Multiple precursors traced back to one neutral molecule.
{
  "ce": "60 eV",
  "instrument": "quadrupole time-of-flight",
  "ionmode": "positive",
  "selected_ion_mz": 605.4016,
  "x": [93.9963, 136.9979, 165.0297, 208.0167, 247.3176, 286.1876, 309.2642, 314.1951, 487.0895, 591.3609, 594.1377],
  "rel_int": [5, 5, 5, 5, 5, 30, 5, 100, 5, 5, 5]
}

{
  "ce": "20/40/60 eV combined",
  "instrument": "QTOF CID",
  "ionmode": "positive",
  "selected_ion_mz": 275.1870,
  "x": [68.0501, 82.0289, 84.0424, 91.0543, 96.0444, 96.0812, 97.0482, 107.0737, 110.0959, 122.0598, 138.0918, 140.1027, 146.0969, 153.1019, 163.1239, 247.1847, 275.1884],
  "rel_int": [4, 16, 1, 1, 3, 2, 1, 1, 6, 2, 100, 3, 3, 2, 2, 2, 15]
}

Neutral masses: 291.2062 from 605.4016 as [2M+Na]+, 291.2063 from 275.1870 as [M+H-NH3]+.
formula	C15H25N5O
fragments	from the [2M+Na]+ precursor, 314.1951 C15H25N5NaO+
smiles	CC(C)(C)c1nc(Cn2cc(C(N)C(C)(C)C)nn2)co1
